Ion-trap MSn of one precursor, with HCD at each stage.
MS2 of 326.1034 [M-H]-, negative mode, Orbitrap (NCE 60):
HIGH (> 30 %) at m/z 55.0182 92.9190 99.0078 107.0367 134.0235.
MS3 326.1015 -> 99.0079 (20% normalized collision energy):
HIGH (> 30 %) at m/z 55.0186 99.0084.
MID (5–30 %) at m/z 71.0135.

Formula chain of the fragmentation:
C18H16NO5- -(C14H13NO2)-> C4H3O3-
Question: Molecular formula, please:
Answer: C18H17NO5
Question: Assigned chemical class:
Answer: Diphenylethers
Question: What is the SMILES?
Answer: c1(N2CC(C(=O)O)CC2=O)ccc(Oc2ccccc2OC)cc1
Question: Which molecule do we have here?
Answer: 1-[4-(2-methoxyphenoxy)phenyl]-5-oxopyrrolidine-3-carboxylic acid
